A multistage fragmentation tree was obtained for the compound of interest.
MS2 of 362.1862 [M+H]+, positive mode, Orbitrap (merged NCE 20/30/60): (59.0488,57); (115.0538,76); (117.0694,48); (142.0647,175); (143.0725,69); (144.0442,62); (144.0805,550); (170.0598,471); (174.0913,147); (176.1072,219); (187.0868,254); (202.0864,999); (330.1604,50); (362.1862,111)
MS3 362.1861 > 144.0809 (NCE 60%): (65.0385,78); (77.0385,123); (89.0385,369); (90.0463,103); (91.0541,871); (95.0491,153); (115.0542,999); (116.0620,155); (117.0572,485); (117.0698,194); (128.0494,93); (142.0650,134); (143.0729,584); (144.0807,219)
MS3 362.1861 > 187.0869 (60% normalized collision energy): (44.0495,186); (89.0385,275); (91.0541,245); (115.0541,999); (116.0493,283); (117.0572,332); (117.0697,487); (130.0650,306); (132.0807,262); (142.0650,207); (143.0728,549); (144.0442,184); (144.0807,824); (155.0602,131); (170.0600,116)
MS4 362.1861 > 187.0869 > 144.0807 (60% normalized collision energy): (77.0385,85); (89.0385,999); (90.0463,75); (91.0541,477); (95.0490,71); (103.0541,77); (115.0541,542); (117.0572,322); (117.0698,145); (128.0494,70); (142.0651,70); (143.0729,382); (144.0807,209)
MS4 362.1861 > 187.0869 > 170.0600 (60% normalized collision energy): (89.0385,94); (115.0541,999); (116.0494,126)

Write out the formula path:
C22H24N3O2+ -(C12H14N2O2)-> C10H10N+
C22H24N3O2+ -(C11H13NO)-> C11H11N2O+ -(CHNO)-> C10H10N+
C22H24N3O2+ -(C11H13NO)-> C11H11N2O+ -(H3N)-> C11H8NO+
Molecular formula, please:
C22H23N3O2
Please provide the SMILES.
COCCn1c(C(=O)NCCc2c[nH]c3ccccc23)cc2ccccc21
Known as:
N-[2-(1H-indol-3-yl)ethyl]-1-(2-methoxyethyl)-1H-indole-2-carboxamide
